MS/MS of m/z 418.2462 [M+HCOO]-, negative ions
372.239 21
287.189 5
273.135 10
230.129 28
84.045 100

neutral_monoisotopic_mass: 373.2478
Identify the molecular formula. C20H31N5O2
Can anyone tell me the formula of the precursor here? C21H32N5O4-
Formula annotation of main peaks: 372.239 C20H30N5O2-, 230.129 C13H16N3O-, 84.045 C4H6NO-
Losses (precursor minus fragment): CH2O2 (formic acid from the adduct) to 372.239
How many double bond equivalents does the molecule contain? 8
What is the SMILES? CN(C(=O)N1CC(CNC(=O)C2CC2)C(c2cncn2C)C1)C1CCCC1
Instrument: Bruker timsTOF Pro 2
Collision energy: 40 eV
Collision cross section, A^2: 204.8
